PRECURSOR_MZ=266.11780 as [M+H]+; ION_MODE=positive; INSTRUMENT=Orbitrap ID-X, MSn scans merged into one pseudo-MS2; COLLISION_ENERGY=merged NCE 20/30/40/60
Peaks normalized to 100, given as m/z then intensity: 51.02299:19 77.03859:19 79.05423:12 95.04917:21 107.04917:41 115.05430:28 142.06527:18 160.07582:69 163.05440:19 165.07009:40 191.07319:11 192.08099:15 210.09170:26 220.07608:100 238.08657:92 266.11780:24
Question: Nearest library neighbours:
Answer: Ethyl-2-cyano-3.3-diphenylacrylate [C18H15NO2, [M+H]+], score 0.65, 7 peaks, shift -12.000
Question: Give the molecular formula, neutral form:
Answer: C17H15NO2
Question: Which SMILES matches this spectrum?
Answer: CCOc1ccccc1C=C1C(=O)Nc2ccccc21
